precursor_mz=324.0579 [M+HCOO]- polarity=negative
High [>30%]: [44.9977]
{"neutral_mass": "279.0599", "formula": "C10H17NO4S2", "precursor_ion": "C11H18NO6S2-", "smiles": "Cc1cc(S(=O)(=O)N(CCO)CCO)sc1C", "instrument": "Orbitrap ID-X", "collision_energy": "NCE 20"}
